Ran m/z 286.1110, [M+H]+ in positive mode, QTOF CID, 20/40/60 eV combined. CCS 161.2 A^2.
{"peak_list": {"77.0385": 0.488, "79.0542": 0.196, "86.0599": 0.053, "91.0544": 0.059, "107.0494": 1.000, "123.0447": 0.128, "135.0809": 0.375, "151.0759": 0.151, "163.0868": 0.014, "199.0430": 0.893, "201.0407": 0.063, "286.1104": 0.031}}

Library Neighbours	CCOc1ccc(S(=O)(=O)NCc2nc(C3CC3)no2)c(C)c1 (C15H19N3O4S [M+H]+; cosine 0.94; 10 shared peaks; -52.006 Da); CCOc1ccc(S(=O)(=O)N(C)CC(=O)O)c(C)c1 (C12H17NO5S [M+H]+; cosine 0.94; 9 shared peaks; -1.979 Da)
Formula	C13H19NO4S
Fragments	199.0430 C9H11O3S+; 107.0494 C7H7O+; 77.0385 C6H5+
Groups	sulfonamide; benzene ring; morpholine
Smiles	CCOc1cc(C)ccc1S(=O)(=O)N1CCOCC1
